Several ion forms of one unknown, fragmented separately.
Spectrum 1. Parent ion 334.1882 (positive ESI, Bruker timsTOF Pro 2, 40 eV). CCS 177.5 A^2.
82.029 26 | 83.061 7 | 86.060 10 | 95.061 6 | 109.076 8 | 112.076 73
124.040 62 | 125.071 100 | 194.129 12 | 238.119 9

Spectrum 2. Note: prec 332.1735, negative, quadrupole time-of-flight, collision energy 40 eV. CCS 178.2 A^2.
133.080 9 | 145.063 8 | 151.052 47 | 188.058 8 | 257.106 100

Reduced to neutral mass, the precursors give 333.1809 from 334.1882 as [M+H]+, 333.1808 from 332.1735 as [M-H]-.
1. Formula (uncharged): C16H23N5O3
2. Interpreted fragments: from the [M+H]+ precursor, 194.129 C10H16N3O+; 125.071 C6H9N2O+; 124.040 C6H6NO2+; 112.076 C6H10NO+; 82.029 C4H4NO+
3. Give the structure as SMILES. N(CC1OCCN(C)C1c1ccnn1C)C(=O)c1c(C)noc1C
